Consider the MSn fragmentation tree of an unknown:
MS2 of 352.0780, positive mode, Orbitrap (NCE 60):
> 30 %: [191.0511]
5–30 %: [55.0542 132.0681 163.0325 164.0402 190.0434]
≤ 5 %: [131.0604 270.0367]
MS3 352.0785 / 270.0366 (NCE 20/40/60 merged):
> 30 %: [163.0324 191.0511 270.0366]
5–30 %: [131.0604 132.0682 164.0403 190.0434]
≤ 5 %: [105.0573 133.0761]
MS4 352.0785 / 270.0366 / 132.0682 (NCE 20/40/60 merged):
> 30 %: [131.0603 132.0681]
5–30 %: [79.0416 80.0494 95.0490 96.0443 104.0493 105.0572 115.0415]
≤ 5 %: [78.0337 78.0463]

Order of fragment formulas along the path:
C15H18N3O3S2+, minus C5H6O gives C10H12N3O2S2+
Adduct	[M+H]+
Formula	C15H17N3O3S2
Smiles	C=CCCC(=O)Nc1nc(-c2ccc(NS(C)(=O)=O)cc2)cs1
